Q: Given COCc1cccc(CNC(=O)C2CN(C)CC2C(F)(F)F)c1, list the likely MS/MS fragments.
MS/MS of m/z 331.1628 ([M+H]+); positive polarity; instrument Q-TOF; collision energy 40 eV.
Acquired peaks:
Small peaks (<5%): [77.039 130.047 135.081 137.021 150.053 299.137]
Mid-size peaks (5-30%): [79.055 103.055 152.068 180.064]
Big peaks (>30%): [105.070]
